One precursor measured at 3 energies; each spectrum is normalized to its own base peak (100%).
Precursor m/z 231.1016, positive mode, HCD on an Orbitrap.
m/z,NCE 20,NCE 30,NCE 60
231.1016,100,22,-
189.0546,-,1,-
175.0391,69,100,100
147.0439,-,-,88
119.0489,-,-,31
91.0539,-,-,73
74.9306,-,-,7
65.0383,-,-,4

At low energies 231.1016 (C14H15O3+) dominates the spectrum; 175.0391 (C10H7O3+) does so at high energies.
Ion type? [M+H]+
Can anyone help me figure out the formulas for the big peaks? 175.0391 C10H7O3+, 147.0439 C9H7O2+, 119.0489 C8H7O+, 91.0539 C7H7+
What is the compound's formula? C14H14O3
Report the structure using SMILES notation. CC1(C)CCc2c(ccc3ccc(=O)oc23)O1
Which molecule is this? Dihydroseselin
